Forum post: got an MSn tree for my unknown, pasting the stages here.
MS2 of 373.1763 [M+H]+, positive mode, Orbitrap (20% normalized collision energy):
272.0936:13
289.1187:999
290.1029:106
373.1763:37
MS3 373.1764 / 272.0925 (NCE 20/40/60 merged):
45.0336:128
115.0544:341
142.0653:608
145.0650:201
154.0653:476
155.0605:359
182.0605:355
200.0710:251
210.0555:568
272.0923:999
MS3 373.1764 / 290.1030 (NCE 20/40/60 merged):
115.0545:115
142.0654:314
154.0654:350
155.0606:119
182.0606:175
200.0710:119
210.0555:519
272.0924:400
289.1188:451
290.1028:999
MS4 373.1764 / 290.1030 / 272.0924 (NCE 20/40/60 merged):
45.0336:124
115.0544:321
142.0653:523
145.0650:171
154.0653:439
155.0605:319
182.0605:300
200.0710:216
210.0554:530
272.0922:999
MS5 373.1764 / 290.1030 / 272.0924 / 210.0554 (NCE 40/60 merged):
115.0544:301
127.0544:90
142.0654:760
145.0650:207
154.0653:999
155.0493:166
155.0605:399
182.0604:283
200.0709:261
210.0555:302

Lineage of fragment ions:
C20H25N2O5+, minus C5H11NO gives C15H14NO4+
- So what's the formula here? C20H24N2O5
- SMILES: CC(C)CC(=O)NCCn1cc(C(=O)O)c(=O)cc1C(O)c1ccccc1
